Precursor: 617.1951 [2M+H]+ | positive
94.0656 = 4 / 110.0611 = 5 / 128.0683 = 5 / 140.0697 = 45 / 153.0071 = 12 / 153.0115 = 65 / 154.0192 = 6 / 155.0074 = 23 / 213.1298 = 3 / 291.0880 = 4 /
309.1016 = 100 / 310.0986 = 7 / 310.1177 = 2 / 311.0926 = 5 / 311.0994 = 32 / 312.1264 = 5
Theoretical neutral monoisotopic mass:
308.0928
Molecular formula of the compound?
C15H17ClN2O3
What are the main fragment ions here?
153.0115 C8H6ClO+, 140.0697 C7H10NO2+, 110.0611 C6H8NO+, 94.0656 C6H8N+
Molecular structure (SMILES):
C1(=O)NCC(O)CC12CN(C(=O)c1ccc(C)c(Cl)c1)C2
MS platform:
Bruker timsTOF Pro 2
Collision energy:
stepped 20/40/60 eV
